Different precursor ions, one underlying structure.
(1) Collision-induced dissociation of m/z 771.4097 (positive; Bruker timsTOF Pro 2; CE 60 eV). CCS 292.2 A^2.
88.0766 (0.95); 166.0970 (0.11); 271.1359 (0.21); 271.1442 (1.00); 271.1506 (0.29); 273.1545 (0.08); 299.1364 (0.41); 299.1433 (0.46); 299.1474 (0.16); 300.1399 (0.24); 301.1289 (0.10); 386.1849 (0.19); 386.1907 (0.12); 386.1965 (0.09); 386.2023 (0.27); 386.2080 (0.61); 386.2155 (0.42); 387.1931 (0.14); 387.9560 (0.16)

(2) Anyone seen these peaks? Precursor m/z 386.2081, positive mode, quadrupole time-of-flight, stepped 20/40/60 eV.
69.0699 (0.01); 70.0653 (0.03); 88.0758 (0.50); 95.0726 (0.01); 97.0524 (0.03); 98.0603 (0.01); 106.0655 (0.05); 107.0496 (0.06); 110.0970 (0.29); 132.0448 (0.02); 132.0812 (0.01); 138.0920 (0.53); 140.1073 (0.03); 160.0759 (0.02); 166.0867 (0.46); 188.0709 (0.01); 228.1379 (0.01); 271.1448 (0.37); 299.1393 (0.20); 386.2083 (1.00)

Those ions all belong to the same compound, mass 385.2012 from 771.4097 as [2M+H]+, 385.2008 from 386.2081 as [M+H]+.
{"formula": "C21H27N3O4", "fragments": "from the [M+H]+ precursor, 271.1448 C16H19N2O2+; 166.0867 C9H12NO2+; 138.0920 C8H12NO+; 110.0970 C7H12N+; 88.0758 C4H10NO+", "smiles": "Cc1nc(CC(C)C)oc1C(=O)Nc1ccc(CC(=O)N2CCOCC2)cc1"}
